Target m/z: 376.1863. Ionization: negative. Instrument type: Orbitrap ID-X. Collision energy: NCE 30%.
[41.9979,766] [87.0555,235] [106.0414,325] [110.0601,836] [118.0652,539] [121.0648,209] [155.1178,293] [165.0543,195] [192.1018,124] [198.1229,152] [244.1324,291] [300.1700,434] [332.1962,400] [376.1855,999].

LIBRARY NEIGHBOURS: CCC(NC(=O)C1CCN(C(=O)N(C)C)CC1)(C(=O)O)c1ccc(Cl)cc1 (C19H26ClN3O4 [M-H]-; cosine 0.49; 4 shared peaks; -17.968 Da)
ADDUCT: [M-H]-
NEUTRAL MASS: 377.1951
CANDIDATE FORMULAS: C13H25F2N9S (+3.7 ppm), C19H27N3O5 (-4.0 ppm), C15H23F4N7 (-4.1 ppm); 29 CHNOPSFCl formulas within 5 ppm
FORMULA: C19H27N3O5
PRECURSOR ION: C19H26N3O5-
SMILES: COc1cc(C(=O)O)ccc1CCNC(=O)C1CCN(C(=O)N(C)C)CC1
